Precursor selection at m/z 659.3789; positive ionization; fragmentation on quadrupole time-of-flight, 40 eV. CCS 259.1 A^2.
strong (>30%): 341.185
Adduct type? [2M+Na]+. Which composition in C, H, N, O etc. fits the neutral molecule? C18H26N2O3. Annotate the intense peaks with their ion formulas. 341.185 C18H26N2NaO3+. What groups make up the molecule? urea, furan. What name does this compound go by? 1-cyclohexyl-1-[(furan-3-yl)methyl]-3-[(1S,2R,4R)-7-oxabicyclo[2.2.1]heptan-2-yl]urea. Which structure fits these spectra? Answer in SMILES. O=C(NC1CC2CCC1O2)N(Cc1ccoc1)C1CCCCC1.
